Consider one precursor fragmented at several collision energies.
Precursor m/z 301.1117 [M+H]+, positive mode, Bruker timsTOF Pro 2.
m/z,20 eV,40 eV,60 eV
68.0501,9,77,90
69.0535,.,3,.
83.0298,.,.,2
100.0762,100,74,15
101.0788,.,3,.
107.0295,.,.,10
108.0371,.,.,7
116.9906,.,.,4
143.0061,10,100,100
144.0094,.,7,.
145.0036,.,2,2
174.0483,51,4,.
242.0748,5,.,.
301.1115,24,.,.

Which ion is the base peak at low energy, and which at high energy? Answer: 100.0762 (C5H10NO+) and 143.0061 (C7H5ClF+), respectively.
Which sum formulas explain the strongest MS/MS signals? 174.0483 C8H10ClFN+, 143.0061 C7H5ClF+, 100.0762 C5H10NO+, 68.0501 C4H6N+
Elemental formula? C14H18ClFN2O2
In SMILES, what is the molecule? COC1CNC(C(=O)N(C)Cc2ccc(F)cc2Cl)C1
What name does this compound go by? (2R,4R)-N-[(2-chloro-4-fluorophenyl)methyl]-4-methoxy-N-methylpyrrolidine-2-carboxamide
